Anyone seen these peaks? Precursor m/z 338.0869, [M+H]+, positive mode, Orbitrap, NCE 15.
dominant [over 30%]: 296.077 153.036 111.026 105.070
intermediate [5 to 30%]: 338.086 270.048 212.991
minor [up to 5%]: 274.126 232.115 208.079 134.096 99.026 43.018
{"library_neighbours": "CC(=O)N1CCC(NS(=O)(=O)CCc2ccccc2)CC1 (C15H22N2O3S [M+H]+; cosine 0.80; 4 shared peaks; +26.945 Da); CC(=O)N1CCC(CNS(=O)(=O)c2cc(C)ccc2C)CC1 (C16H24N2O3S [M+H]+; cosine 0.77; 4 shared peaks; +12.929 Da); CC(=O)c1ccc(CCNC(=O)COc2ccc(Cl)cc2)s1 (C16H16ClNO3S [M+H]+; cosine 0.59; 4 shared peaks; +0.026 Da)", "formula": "C16H19NO3S2", "fragments": "296.077 C14H18NO2S2+, 111.026 C6H7S+, 105.070 C8H9+", "smiles": "CC(=O)c1ccc(CCNS(=O)(=O)CCc2ccccc2)s1"}
